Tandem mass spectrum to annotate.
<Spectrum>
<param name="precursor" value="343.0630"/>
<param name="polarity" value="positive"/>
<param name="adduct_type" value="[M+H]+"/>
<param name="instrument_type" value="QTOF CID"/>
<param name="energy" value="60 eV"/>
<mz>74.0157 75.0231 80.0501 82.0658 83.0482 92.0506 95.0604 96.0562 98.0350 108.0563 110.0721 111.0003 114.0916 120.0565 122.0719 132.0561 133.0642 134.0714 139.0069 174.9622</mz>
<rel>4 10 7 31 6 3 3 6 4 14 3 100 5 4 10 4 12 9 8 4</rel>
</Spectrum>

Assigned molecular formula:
C13H15ClN4O3S
Structure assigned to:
2-chloro-N-{[(2R,5S)-5-(1H-1,2,4-triazol-5-yl)oxolan-2-yl]methyl}benzene-1-sulfonamide
Best-matching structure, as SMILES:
O=S(=O)(NCC1CCC(c2ncn[nH]2)O1)c1ccccc1Cl
